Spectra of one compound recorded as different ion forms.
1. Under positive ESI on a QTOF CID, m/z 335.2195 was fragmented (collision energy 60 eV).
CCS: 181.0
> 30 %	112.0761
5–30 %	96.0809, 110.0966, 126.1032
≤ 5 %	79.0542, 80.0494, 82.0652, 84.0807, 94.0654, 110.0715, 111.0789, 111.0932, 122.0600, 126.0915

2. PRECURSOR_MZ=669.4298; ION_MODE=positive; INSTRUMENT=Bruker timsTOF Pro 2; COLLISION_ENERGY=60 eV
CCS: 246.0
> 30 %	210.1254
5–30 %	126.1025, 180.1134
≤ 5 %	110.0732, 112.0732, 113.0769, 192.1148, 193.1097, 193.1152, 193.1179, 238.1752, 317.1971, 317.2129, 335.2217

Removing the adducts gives 334.2122 from 335.2195 as [M+H]+, 334.2113 from 669.4298 as [2M+H]+.
Question: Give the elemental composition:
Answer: C16H26N6O2
Question: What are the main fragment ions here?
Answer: from the [2M+H]+ precursor, 210.1254 C10H16N3O2+; 192.1148 C10H14N3O+; 180.1134 C9H14N3O+; 126.1025 C6H12N3+; 110.0732 C5H8N3+
Question: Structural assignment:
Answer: Cc1noc(CC2(O)CCCN(Cc3nnc(C(C)C)n3C)C2)n1
